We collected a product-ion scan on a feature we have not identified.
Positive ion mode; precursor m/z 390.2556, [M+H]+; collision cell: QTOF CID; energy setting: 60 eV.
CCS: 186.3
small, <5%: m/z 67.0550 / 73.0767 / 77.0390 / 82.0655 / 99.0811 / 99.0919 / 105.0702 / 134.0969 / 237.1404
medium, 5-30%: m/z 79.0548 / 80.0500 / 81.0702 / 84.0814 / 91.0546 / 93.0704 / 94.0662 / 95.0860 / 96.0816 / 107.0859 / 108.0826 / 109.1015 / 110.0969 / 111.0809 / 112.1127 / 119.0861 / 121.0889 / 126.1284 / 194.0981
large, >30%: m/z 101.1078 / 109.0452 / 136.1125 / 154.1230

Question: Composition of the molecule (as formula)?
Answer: C22H32FN3O2
Question: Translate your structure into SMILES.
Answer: C1CCN(C(=O)Cc2cccc(F)c2)CCN1C(=O)CC(C)C1CCNCC1
